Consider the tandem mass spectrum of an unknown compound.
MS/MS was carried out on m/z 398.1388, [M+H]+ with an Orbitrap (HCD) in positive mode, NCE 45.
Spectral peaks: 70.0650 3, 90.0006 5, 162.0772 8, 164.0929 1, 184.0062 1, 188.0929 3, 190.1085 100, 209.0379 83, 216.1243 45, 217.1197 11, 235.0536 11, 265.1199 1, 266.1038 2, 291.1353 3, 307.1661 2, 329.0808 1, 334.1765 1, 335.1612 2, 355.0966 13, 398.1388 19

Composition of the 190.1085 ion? C9H12N5+
Which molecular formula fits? C18H19N7O2S
Notes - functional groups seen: aniline nitrogen; sulfonamide; benzene ring; piperazine; imidazole; pyrimidine
Suggested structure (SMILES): CCn1cnc2c(N3CCN(C4=NS(=O)(=O)c5ccccc54)CC3)ncnc21
